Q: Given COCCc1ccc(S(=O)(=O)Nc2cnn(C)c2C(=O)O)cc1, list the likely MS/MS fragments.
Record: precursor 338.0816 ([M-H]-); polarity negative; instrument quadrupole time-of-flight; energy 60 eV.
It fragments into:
mz,intensity,formula
135.0811,999,C9H11O-
199.0434,662,C9H11O3S-
151.0761,235,
63.9614,116,O2S-
154.0094,73,
170.0726,71,
90.0463,51,C7H6-
96.0568,49,C4H6N3-
